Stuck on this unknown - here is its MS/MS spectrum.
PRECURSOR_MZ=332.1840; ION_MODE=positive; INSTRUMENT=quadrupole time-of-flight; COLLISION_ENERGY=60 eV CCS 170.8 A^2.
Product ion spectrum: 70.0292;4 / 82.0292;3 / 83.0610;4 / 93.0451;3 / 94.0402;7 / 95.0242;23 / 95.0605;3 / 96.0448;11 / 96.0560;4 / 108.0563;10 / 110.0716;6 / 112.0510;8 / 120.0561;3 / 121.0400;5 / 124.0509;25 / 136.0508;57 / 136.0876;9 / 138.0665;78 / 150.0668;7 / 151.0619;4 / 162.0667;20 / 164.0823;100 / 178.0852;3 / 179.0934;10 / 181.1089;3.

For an [M+H]+ ion, the uncharged species has mass 332.1840 - 1.0073 = 331.1767 Da.
Candidates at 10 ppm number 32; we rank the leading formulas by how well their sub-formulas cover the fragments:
C15H21N7O2 +3.2 ppm, 100%
C16H30NO2PS +9.8 ppm, 99%
C12H22FN7O3 -0.3 ppm, 95%
Peak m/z 83.0610 is consistent with C4H7N2+, a subformula of C15H21N7O2 but not of C16H30NO2PS.
Fragment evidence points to C15H21N7O2; deviation +3.2 ppm, 9 rings plus double bonds.
Major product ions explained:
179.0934 C8H11N4O+, loss of C7H11N3O
164.0823 C8H10N3O+, loss of C7H12N4O
162.0667 C8H8N3O+, loss of C7H14N4O
138.0665 C6H8N3O+, loss of C9H14N4O
136.0508 C6H6N3O+, loss of C9H16N4O
124.0509 C5H6N3O+, loss of C10H16N4O
108.0563 C5H6N3+, loss of C10H16N4O2
96.0448 C5H6NO+, loss of C10H16N6O
95.0242 C4H3N2O+, loss of C11H19N5O
Bond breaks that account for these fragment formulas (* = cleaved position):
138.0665 *N(*)c1nccc(OCC)n1
136.0508 *N(*)c1nccc(OCC)n1
124.0509 *C(=O)C(C)n1cncn1
95.0242 *Oc1ccnc(*)n1
In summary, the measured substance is c1ncn(C(C)C(=O)N2CCN(c3nccc(OCC)n3)CC2)n1, of composition C15H21N7O2.
